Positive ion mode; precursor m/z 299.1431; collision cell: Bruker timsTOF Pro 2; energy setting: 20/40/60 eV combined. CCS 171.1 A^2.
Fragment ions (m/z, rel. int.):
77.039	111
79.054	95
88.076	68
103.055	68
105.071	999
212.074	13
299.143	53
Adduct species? [M+H]+. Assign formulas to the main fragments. 105.071 C8H9+, 103.055 C8H7+, 88.076 C4H10NO+, 79.054 C6H7+, 77.039 C6H5+. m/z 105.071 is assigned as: C8H9+. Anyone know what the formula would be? C14H22N2O3S. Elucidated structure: Cc1ccccc1CNCCS(=O)(=O)N1CCOCC1.
